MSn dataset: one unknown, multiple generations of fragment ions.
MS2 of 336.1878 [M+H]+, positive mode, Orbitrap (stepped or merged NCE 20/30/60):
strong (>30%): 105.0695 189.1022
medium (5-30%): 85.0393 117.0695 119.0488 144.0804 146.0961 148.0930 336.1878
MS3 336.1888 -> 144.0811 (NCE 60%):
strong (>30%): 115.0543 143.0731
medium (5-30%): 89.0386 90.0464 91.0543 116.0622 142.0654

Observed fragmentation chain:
C18H24F2N3O+ -(C8H14F2N2O)-> C10H10N+
Write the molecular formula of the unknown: C18H23F2N3O. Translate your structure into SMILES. O=C(NCC1Cc2ccccc2CN1)N1CCC2(CC1)CC2(F)F.
